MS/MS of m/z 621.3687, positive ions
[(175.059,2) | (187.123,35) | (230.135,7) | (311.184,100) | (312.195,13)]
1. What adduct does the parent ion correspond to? [2M+H]+
2. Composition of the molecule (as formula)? C18H22N4O
3. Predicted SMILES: CC(C)CC(NC(=O)c1cccn1C)c1nc2ccccc2[nH]1
4. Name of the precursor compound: N-[1-(1H-1,3-benzodiazol-2-yl)-3-methylbutyl]-1-methyl-1H-pyrrole-2-carboxamide
5. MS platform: Bruker timsTOF Pro 2
6. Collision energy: 40 eV
